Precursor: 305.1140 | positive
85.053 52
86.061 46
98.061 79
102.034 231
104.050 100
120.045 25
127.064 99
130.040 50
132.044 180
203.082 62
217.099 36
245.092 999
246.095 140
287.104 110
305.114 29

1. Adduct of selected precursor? [M+H]+
2. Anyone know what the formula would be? C15H16N2O5
3. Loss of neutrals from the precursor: C2H4O2 (acetic acid) to 245.092
4. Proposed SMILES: N#Cc1ccc(OCC(=O)N2CCOCC2CC(=O)O)cc1
5. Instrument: Bruker timsTOF Pro 2
6. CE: stepped 20/40/60 eV
